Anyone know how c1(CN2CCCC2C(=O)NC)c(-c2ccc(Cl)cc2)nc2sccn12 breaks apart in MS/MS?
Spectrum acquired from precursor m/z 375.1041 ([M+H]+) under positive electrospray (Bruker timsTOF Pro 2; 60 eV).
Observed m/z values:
# High
211.033 [C12H7N2S+]
# Mid
70.066 [C4H8N+] / 162.011 [C7H4N3S+] / 185.030 / 200.041 / 219.999 / 235.010 [C11H8ClN2S+] / 247.010 [C12H8ClN2S+]
Collision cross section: 189.8
